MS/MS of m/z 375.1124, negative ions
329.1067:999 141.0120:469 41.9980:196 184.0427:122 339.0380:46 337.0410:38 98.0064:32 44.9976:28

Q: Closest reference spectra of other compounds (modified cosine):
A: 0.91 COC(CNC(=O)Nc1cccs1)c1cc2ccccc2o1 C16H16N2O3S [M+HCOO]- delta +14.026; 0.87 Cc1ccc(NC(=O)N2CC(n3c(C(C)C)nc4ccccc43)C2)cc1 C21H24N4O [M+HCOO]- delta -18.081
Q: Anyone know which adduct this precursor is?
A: [M+HCOO]-
Q: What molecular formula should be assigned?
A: C16H18N4O2S
Q: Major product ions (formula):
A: 329.1067 C16H17N4O2S-; 141.0120 C5H5N2OS-; 98.0064 C4H4NS-; 41.9980 CNO-
Q: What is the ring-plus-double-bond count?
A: 10
Q: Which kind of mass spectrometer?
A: Orbitrap ID-X
Q: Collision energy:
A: NCE 15
